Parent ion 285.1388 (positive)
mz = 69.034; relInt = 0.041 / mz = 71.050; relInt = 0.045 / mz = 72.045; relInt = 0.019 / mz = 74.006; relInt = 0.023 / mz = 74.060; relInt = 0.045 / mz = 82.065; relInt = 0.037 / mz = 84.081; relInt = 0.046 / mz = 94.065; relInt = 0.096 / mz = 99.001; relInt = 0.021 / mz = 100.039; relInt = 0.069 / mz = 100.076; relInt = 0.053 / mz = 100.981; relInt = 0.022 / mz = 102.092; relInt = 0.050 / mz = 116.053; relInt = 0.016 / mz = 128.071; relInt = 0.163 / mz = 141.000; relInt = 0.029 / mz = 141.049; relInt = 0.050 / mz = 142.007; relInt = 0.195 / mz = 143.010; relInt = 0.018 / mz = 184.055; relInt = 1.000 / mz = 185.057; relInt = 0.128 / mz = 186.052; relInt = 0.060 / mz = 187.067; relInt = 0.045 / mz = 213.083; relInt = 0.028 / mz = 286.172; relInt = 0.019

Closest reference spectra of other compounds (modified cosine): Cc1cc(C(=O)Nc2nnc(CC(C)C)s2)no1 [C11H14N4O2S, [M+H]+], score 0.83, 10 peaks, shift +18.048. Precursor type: [M+H]+. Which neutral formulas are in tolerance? C9H21FN4O3S (-1.1 ppm), C13H26Cl2O2 (+1.9 ppm), C12H20N4O2S (+2.9 ppm), C9H18F2N4O4 (+6.7 ppm), C7H18F2N8S (-9.8 ppm); 26 CHNOPSFCl formulas within 10 ppm. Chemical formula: C12H20N4O2S. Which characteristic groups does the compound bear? urea. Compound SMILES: CC(C)Cc1nnc(NC(=O)N(C)C2CCOC2)s1. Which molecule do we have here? 1-methyl-3-[5-(2-methylpropyl)-1,3,4-thiadiazol-2-yl]-1-(oxolan-3-yl)urea. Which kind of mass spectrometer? Bruker timsTOF Pro 2. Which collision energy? 40 eV. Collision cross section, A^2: 165.1.
